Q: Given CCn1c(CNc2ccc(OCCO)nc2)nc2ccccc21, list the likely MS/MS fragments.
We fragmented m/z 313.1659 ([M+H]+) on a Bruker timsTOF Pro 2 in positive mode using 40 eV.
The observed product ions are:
91.0541[4]
92.0500[5] <C6H6N+>
118.0656[13]
119.0612[9] <C7H7N2+>
123.0562[8] <C6H7N2O+>
131.0611[13] <C8H7N2+>
132.0682[8] <C8H8N2+>
147.0923[12] <C9H11N2+>
159.0924[100] <C10H11N2+>
167.0826[2] <C8H11N2O2+>
Collision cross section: 180.4
